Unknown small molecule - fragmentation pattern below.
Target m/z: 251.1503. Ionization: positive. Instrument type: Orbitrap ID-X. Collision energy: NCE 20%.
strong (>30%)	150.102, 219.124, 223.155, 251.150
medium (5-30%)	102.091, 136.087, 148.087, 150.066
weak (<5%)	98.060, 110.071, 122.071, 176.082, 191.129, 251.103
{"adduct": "[M+H]+", "formula": "C12H18N4O2", "smiles": "N1(CCOC)CCN(c2nccc(C)n2)CC1=O"}
